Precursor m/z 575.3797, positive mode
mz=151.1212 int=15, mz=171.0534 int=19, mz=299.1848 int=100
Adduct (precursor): [2M+Na]+. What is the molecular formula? C15H24N4O. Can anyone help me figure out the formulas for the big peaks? 299.1848 C15H24N4NaO+, 171.0534 C8H8N2NaO+, 151.1212 C7H16N2Na+. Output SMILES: C(C)(NC(=O)N1CCCC(N(C)C)C1)c1ccccn1. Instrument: Bruker timsTOF Pro 2. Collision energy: stepped 20/40/60 eV.
